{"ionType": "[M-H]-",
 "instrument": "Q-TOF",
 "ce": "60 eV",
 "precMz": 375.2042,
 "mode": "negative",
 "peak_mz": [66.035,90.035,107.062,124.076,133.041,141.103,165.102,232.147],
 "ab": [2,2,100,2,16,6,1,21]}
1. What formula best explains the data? C19H28N4O4
2. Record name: tert-butyl (2R,3R)-3-{[3-(carbamoylamino)phenyl]carbamoyl}-2-methylpiperidine-1-carboxylate
3. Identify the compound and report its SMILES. CC1C(C(=O)Nc2cccc(NC(N)=O)c2)CCCN1C(=O)OC(C)(C)C
